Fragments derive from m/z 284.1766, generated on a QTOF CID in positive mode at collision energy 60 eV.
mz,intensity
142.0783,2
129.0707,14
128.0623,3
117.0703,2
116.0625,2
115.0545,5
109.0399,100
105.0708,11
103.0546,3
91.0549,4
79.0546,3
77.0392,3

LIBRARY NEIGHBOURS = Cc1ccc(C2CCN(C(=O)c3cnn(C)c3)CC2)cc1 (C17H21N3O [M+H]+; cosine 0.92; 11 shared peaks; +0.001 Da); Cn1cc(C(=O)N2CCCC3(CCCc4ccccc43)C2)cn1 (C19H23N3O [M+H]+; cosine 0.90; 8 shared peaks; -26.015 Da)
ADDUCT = [M+H]+
CANDIDATE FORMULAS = C17H21N3O (+3.0 ppm), C16H26ClNO (-3.4 ppm), C12H21F4N3 (+7.6 ppm); 14 CHNOPSFCl formulas within 10 ppm
FORMULA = C17H21N3O
PRECURSOR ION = C17H22N3O+
SMILES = Cc1cc(C(=O)N2CC(c3ccccc3C)CC2C)[nH]n1
